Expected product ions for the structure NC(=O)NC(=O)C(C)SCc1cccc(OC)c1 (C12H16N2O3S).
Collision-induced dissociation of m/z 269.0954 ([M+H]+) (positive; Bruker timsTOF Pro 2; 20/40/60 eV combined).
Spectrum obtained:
W, below 5%: 106.0413, 147.0815, 209.0641 | M, 5-30%: 77.0394, 78.0469, 91.0549 | S, above 30% of base peak: 121.0658
